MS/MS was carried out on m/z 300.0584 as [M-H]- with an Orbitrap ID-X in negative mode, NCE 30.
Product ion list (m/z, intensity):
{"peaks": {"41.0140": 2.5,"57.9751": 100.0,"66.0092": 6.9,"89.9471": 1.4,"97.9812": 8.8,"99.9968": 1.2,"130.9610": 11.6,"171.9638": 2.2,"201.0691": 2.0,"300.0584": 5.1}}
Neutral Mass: 301.0667
Precursor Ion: C10H14N5O2S2-
Formula: C10H15N5O2S2
Rdbe: 6
Smiles: NC(=O)C1CCN(C(=O)CSc2nnc(N)s2)CC1
Name: 1-{[(5-amino-1,3,4-thiadiazol-2-yl)sulfanyl]acetyl}piperidine-4-carboxamide
